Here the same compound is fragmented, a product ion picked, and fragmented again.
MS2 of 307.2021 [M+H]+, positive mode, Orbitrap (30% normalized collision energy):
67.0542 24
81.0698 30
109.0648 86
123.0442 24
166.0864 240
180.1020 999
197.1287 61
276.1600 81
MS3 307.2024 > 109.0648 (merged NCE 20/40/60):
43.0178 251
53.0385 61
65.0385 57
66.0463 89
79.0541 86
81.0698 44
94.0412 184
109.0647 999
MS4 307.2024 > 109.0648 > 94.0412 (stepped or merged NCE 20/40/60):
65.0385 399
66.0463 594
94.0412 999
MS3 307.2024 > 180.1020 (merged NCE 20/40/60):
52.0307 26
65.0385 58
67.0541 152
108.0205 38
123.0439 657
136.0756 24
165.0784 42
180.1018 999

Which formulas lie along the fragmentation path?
C17H27N2O3+ -(C10H18N2O2)-> C7H9O+ -(CH3)-> C6H6O+
C17H27N2O3+ -(C7H13NO)-> C10H14NO2+
{"formula": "C17H26N2O3", "smiles": "CCc1ccc(C(=O)N2CCN(C)C3(CCOCC3)CC2)o1"}
